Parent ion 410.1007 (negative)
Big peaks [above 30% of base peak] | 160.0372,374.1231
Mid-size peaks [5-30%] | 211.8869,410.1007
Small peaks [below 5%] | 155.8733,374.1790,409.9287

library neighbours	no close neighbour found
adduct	[M+Cl]-
neutral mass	375.1307
formula	C18H16F3N5O
fragments	374.1231 C18H15F3N5O-, 160.0372 C7H5F3N-
smiles	Cn1nc(-c2cccnc2)cc1CNC(=O)Nc1ccc(C(F)(F)F)cc1
instrument	Orbitrap ID-X
collision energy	NCE 15/20/60 merged
